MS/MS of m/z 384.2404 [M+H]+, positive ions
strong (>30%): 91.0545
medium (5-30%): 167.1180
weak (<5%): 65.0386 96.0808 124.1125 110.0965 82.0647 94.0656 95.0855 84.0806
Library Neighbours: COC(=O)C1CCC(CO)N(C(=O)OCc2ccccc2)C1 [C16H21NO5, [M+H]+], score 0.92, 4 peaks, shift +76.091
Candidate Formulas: C12H31FN9O2P (+2.3 ppm), C21H29N5O2 (+2.6 ppm), C18H33N5O2S (-6.2 ppm), C18H30F5N3 (-7.5 ppm); 35 CHNOPSFCl formulas within 10 ppm
Formula: C21H29N5O2
Fragments: 167.1180 C9H15N2O+; 91.0545 C7H7+; 65.0386 C5H5+
Smiles: COc1nn(C)cc1NC(=O)N1CCC2(CCN(Cc3ccccc3)CC2)C1
Instrument: Bruker timsTOF Pro 2
Collision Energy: 60 eV
Ccs: 205.3
